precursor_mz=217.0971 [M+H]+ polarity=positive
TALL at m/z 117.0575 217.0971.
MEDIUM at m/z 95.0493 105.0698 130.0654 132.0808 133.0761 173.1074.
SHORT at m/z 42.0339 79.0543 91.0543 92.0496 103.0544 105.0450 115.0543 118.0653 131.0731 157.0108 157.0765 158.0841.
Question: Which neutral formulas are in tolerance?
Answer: C12H12N2O2 (-0.3 ppm), C9H16ClF3 (+2.6 ppm), C7H13ClN6 (+3.7 ppm), C7H15F3N2S (-4.5 ppm)
Question: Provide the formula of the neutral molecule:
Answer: C12H12N2O2
Question: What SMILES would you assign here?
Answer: c1(C)c(C(=O)O)c(C)nn1-c1ccccc1
Question: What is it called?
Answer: 3,5-Dimethyl-1-phenyl-1H-pyrazole-4-carboxylic acid
Question: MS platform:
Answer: Orbitrap ID-X
Question: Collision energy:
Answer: merged NCE 20/45/60
